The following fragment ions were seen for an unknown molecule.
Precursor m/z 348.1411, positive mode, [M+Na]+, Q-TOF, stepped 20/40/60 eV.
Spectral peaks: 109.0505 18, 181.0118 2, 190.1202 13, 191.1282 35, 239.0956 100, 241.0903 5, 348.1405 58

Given [M+Na]+, one obtains M = 348.1411 - 22.9892 = 325.1519 Da.
Only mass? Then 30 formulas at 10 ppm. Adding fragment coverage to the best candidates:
C17H24FNO2S +2.2 ppm, 100%
C12H20ClN9 -3.5 ppm, 100%
C14H28FNO2S2 -8.2 ppm, 99%
C17H21F2NO3 +9.0 ppm, 100%
Fragment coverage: C17H24FNO2S equals C12H20ClN9. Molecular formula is C17H24FNO2S (+2.2 ppm, RDBE 6).
Identify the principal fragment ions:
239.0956 C10H18NNaO2S+, loss of C7H6F
190.1202 C10H17NNaO+, loss of C7H7FOS
Everything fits CC(C(=O)NCC1CCCCC1)S(=O)Cc1ccccc1F, a C17H24FNO2S molecule.
